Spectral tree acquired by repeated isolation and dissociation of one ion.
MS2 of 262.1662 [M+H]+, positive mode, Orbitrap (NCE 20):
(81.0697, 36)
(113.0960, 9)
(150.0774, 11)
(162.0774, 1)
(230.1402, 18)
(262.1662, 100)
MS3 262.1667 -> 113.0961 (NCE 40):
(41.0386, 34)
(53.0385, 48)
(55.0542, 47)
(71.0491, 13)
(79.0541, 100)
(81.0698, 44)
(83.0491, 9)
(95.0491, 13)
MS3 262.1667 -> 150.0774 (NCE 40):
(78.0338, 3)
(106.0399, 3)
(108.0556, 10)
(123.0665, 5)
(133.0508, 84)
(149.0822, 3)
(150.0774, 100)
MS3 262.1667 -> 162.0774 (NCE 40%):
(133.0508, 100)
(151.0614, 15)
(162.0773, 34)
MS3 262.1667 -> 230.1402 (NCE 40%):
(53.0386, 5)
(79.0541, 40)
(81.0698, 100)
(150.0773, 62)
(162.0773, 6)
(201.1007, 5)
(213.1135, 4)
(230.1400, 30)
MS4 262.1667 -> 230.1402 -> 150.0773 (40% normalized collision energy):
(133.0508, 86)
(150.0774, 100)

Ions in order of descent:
C13H20N5O+ -(C6H7N5)-> C7H13O+
C13H20N5O+ -(C7H12O)-> C6H8N5+
C13H20N5O+ -(C6H12O)-> C7H8N5+
C13H20N5O+ -(CH4O)-> C12H16N5+ -(C6H8)-> C6H8N5+
Formula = C13H19N5O
Smiles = COC1CC(Nc2ncnc3c2cnn3C)C1(C)C
